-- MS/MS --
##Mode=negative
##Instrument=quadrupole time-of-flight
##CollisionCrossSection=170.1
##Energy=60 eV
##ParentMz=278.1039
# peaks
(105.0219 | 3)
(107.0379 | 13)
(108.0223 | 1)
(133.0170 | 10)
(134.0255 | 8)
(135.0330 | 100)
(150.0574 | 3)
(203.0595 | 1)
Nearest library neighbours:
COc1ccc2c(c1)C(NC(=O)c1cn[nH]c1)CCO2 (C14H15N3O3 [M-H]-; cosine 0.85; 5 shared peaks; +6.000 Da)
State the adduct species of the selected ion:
[M-H]-
Candidate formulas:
C14H17NO5 (+1.8 ppm), C12H19F2NO2S (+2.6 ppm), C15H13N5O (-3.0 ppm), C14H18ClN3O (-9.5 ppm); 17 CHNOPSFCl formulas within 10 ppm
Suggest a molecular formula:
C14H17NO5
Structure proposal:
COc1ccc(CNC(=O)C2(C(=O)O)CC2)cc1OC
Assigned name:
1-{[(3,4-dimethoxyphenyl)methyl]carbamoyl}cyclopropane-1-carboxylic acid
